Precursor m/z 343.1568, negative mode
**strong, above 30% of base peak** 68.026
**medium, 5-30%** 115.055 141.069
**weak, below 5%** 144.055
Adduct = [M-H]-
Neutral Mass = 344.1637
Formula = C21H20N4O
Fragments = 141.069 C11H9-, 115.055 C9H7-, 68.026 C2H2N3-
Smiles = O=C(NCC1CC12CCc1ccccc12)c1cccc(-n2cncn2)c1
Instrument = Bruker timsTOF Pro 2
Collision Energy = 60 eV
Ccs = 189.8
